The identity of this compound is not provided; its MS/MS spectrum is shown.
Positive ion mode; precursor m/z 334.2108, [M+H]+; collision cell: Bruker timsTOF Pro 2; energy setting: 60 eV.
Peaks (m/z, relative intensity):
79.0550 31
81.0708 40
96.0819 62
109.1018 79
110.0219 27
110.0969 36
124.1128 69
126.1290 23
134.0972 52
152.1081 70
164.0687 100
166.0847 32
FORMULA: C16H26F3N3O
SMILES: C1CCC2CCCC2N1C(=O)NCC1CCN(CC(F)(F)F)C1
